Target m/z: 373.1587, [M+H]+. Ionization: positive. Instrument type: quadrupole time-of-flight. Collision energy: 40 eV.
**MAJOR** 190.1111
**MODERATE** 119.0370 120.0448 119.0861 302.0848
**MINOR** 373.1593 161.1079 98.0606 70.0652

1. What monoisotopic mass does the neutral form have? 372.1508
2. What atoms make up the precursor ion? C20H25N2O3S+
3. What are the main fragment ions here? 302.0848 C16H16NO3S+; 190.1111 C11H14N2O+; 120.0448 C7H6NO+; 119.0861 C9H11+; 119.0370 C7H5NO+
4. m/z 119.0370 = C7H5NO+
5. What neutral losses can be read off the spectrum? C4H9N (pyrrolidine) to 302.0848
6. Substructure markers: 70.0652 = pyrrolinium (proline/pyrrolidine immonium)
7. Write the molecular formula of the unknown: C20H24N2O3S
8. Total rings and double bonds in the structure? 10
9. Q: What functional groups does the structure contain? amide; aniline nitrogen; sulfonamide; benzene ring; pyrrolidine
10. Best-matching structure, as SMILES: c1(C)cc(C)cc(C)c1S(=O)(=O)Nc1ccc(C(=O)N2CCCC2)cc1
